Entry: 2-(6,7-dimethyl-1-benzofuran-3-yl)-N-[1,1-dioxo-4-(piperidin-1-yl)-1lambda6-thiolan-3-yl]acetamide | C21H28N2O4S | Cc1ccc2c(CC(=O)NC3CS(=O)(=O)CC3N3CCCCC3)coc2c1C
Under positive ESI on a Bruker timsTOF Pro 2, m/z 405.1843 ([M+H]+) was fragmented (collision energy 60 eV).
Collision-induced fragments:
mz=86.097 | intensity=0.06 | annotation=C5H12N+
mz=91.055 | intensity=0.09 | annotation=C7H7+
mz=112.113 | intensity=0.02 | annotation=C7H14N+
mz=115.055 | intensity=0.03 | annotation=C9H7+
mz=116.063 | intensity=0.07 | annotation=C9H8+
mz=129.070 | intensity=0.03 | annotation=C10H9+
mz=131.086 | intensity=0.11 | annotation=C10H11+
mz=138.129 | intensity=0.05 | annotation=C9H16N+
mz=159.081 | intensity=1.00 | annotation=C11H11O+
Ion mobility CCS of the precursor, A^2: 198.8
